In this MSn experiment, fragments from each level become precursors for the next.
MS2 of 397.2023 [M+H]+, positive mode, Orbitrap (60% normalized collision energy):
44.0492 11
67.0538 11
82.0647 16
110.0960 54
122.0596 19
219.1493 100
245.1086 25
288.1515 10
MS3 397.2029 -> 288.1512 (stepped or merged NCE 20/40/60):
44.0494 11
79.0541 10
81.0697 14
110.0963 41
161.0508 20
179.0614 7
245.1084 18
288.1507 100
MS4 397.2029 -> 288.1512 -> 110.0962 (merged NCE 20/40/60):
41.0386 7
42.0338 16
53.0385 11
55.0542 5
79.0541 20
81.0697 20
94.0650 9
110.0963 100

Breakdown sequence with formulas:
C22H26FN4O2+ -(C6H7NO)-> C16H19FN3O+ -(C9H7FN2O)-> C7H12N+
Identify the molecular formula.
C22H25FN4O2
Propose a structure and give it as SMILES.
Cc1nc2cc(F)ccc2c(=O)n1CC1CCN(Cc2cc(C3CC3)on2)CC1
